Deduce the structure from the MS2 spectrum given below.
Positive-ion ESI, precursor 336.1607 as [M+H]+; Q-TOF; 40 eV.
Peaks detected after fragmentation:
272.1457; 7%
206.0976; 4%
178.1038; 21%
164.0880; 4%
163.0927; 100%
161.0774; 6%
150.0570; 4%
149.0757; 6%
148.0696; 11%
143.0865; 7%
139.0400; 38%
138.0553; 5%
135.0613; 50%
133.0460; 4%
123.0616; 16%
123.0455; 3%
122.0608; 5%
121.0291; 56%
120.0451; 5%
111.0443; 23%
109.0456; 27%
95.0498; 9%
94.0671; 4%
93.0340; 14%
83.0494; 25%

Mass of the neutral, [M+H]+ basis: 336.1607 - 1.0073 = 335.1534 Da
41 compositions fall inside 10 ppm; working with C18H22FNO4 (+0.4 ppm; RDBE 8).
Candidate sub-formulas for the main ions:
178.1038 C11H13FN+, loss of C7H10O4
163.0927 C11H12F+, loss of C7H11NO4
148.0696 C10H9F+, loss of C8H14NO4
135.0613 C9H8F+, loss of C9H15NO4
123.0616 C8H8F+, loss of C10H15NO4
111.0443 C6H7O2+, loss of C12H16FNO2
109.0456 C7H6F+, loss of C11H17NO4; fluorobenzyl
93.0340 C6H5O+, loss of C12H18FNO3
83.0494 C5H7O+, loss of C13H16FNO3
Hit: (1R,2S,3R)-5-[2-(3-fluorophenyl)-3-methylpyrrolidine-1-carbonyl]cyclohex-4-ene-1,2,3-triol, C18H22FNO4, CC1CCN(C(=O)C2=CC(O)C(O)C(O)C2)C1c1cccc(F)c1
